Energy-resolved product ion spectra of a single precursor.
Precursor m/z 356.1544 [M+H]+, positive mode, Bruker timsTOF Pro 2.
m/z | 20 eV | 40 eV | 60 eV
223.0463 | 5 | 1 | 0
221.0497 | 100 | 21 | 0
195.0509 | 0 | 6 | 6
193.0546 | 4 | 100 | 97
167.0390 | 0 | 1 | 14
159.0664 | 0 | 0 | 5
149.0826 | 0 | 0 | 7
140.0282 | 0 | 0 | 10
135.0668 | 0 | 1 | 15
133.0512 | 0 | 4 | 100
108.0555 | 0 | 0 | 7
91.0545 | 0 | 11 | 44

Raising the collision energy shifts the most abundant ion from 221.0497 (C9H9N4OS+) to 133.0512 (C6H5N4+).
1. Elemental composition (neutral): C18H21N5OS
2. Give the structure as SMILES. CCN(Cc1ccccc1)C(=O)C(C)Sc1ncnc2c1cnn2C
